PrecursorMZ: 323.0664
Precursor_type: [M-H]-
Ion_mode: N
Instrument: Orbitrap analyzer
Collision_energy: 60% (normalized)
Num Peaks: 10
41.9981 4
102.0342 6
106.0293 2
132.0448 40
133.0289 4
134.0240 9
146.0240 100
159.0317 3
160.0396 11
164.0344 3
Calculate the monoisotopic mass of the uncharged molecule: 324.0746. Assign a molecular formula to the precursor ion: C17H11N2O5-. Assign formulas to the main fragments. 160.0396 C9H6NO2-, 159.0317 C9H5NO2-, 146.0240 C8H4NO2-, 134.0240 C7H4NO2-, 133.0289 C8H5O2-, 132.0448 C8H6NO-, 102.0342 C7H4N-, 41.9981 CNO-. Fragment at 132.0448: C8H6NO-. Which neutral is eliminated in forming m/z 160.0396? C8H5NO3. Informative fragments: 41.9981 = cyanate. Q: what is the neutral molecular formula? C17H12N2O5. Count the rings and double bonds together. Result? 13. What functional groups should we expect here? amide; imide; benzene ring. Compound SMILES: C(C(=O)Nc1ccc2c(c1)OCO2)N1C(=O)c2ccccc2C1=O.
